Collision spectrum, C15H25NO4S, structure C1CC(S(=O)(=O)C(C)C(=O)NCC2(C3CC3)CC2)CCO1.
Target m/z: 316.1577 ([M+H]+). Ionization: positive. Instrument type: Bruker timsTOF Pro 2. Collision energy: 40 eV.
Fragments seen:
m_z = { 95.086,112.113,138.092,67.055,96.081,124.076,152.107,85.066,93.070,110.097,111.105,167.131 };
I = { 999,442,432,318,260,242,225,216,207,177,173,146 };
